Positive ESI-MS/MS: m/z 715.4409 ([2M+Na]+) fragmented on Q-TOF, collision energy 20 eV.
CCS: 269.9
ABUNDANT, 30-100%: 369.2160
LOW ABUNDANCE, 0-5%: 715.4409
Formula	C20H30N2O3
Fragments	369.2160 C20H30N2NaO3+
